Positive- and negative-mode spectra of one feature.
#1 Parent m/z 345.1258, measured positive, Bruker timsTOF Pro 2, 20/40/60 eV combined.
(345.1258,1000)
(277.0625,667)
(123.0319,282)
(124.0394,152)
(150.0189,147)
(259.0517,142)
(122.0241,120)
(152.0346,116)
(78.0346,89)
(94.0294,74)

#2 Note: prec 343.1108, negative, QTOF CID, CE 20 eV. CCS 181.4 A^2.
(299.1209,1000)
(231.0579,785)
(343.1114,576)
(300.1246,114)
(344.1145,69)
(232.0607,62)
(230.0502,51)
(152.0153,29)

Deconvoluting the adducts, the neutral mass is 344.1185 from 345.1258 as [M+H]+; 344.1181 from 343.1108 as [M-H]-.
Formula: C18H17FN2O4
Fragments: from the [M+H]+ precursor, 277.0625 C13H10FN2O4+; 259.0517 C13H8FN2O3+; 150.0189 C7H4NO3+; 124.0394 C6H6NO2+; 123.0319 C6H5NO2+
Smiles: c1c(F)ccc(NC(=O)c2cncc(C(=O)O)c2)c1OC1CCCC1
